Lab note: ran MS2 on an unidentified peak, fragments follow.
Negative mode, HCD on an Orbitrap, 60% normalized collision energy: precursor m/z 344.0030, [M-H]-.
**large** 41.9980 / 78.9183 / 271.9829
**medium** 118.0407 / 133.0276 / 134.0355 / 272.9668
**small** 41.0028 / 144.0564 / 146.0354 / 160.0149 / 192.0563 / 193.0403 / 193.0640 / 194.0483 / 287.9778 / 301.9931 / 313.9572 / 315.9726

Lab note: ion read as [M-H]-, so M = 344.0030 + 1.0073 = 345.0103 Da.
The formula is C15H12BrN3O2 (-2.9 ppm, RDBE 11).
How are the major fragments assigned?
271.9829 C12H7BrN3-, loss of C3H4O2
134.0355 C6H4N3O-, loss of C9H7BrO
118.0407 C6H4N3-, loss of C9H7BrO2
78.9183 Br-, loss of C15H11N3O2; bromide
41.9980 CNO-, loss of C14H11BrN2O; cyanate
ID: O=C1CCN(C(=O)c2ccc(Br)cc2)c2cnccc2N1  FORMULA: C15H12BrN3O2
